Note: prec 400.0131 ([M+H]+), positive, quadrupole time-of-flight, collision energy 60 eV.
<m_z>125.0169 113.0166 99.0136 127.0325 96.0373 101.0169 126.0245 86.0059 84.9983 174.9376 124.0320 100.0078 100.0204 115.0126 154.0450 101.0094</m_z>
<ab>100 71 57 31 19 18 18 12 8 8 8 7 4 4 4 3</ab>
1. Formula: C15H15BrFN3O2S
2. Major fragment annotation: 127.0325 C5H7N2S+, 126.0245 C5H6N2S+, 125.0169 C5H5N2S+, 113.0166 C4H5N2S+, 101.0169 C3H5N2S+, 96.0373 C6H5F+, 86.0059 C3H4NS+, 84.9983 C3H3NS+
3. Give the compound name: 2-(4-bromo-2-fluorophenoxy)-1-[4-(1,3-thiazol-2-yl)piperazin-1-yl]ethan-1-one
4. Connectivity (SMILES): O=C(COc1ccc(Br)cc1F)N1CCN(c2nccs2)CC1
